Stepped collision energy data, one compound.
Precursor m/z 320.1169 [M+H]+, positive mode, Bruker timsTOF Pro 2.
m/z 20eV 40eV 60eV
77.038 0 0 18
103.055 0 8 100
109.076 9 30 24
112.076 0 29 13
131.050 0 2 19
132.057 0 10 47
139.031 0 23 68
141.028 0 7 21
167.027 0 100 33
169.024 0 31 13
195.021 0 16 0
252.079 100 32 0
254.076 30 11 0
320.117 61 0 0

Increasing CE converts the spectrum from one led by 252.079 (C13H15ClNO2+) to one led by 103.055 (C8H7+).
1. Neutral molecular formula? C16H18ClN3O2
2. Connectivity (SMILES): C1c2cc(Cl)ccc2OCC1C(=O)NCCCn1cccn1
3. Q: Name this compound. 6-chloro-N-[3-(1H-pyrazol-1-yl)propyl]-3,4-dihydro-2H-1-benzopyran-3-carboxamide
